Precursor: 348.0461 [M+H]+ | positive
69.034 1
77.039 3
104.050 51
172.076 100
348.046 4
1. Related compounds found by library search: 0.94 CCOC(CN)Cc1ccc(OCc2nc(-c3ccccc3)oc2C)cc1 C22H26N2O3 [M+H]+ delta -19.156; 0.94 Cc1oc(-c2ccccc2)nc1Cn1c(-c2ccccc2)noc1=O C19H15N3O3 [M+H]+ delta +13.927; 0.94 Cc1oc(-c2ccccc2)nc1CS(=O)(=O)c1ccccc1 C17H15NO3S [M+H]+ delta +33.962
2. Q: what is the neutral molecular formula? C17H14ClNO3S
3. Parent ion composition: C17H15ClNO3S+
4. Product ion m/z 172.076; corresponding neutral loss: C6H5ClO2S
5. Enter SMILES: Cc1oc(-c2ccccc2)nc1CS(=O)(=O)c1ccccc1Cl
6. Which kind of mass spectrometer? Bruker timsTOF Pro 2
7. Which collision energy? stepped 20/40/60 eV
8. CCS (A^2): 176.6
